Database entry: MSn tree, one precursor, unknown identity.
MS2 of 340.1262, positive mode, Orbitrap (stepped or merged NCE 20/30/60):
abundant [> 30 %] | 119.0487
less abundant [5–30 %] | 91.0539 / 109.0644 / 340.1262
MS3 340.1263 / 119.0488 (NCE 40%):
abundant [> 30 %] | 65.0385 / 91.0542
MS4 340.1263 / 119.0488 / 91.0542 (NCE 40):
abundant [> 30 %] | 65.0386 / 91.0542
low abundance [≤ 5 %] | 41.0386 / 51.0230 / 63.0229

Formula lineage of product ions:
C16H17F3N3O2+, minus C8H10F3N3O gives C8H7O+, minus CO gives C7H7+
{"adduct": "[M+H]+", "formula": "C16H16F3N3O2", "smiles": "Cc1ccccc1C(=O)N1CCCC(c2nnc(C(F)(F)F)o2)C1"}
